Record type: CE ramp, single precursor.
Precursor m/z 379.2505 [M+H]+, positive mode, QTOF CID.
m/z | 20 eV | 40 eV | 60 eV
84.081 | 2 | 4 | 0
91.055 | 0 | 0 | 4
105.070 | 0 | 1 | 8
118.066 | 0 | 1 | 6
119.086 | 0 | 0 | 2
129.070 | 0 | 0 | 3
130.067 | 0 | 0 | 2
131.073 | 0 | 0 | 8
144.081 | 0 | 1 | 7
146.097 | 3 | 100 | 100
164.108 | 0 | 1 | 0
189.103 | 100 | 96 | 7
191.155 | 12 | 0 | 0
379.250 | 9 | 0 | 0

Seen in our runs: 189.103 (C11H13N2O+) tops the low-energy scan, 146.097 (C10H12N+) tops the high-energy scan.
Q: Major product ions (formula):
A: 191.155 C12H19N2+; 189.103 C11H13N2O+; 146.097 C10H12N+
Q: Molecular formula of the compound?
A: C23H30N4O
Q: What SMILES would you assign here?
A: Cc1cccc(NC2CCN(C(=O)NCc3ccc4c(n3)CCCC4)CC2)c1
